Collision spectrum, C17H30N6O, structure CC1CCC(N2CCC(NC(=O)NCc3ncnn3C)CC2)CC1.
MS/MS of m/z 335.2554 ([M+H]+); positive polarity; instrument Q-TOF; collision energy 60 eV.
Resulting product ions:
ABUNDANT (over 30%): 84.056,96.056
LESS ABUNDANT (5 to 30%): 84.081,97.101,113.083,127.086,139.062
LOW ABUNDANCE (up to 5%): 69.070,82.065
